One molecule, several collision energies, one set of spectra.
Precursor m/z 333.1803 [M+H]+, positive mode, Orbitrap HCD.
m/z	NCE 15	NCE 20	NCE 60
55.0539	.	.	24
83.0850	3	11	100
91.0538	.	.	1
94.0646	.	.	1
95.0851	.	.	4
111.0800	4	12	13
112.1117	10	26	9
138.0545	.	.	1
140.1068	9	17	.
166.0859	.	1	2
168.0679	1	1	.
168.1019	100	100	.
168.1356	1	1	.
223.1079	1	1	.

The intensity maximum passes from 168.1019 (C9H14NO2+) at low energy to 83.0850 (C6H11+) at high energy.
FORMULA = C18H24N2O4
SMILES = CCOC(=O)c1cccc(NC(=O)CNC(=O)C2CCCCC2)c1
